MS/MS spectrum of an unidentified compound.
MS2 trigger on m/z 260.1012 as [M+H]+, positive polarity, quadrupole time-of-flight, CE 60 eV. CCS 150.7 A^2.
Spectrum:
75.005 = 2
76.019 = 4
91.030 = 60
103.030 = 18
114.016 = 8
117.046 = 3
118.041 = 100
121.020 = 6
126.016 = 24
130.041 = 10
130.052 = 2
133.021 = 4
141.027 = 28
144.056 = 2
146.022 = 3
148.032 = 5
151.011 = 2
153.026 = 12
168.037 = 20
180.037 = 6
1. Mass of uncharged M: 259.0932
2. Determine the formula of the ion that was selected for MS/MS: C11H13F3N3O+
3. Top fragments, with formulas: 180.037 C8H4F2N3+, 168.037 C7H4F2N3+, 153.026 C7H3F2N2+, 146.022 C6H3F3N+
4. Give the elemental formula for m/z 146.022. C6H3F3N+
5. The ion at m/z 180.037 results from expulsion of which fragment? C3H9FO
6. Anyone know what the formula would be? C11H12F3N3O
7. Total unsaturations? 6
8. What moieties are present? alcohol, aniline nitrogen, nitrile, pyridine, trifluoromethyl
9. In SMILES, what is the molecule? C(CC)(CO)Nc1nc(C(F)(F)F)ccc1C#N
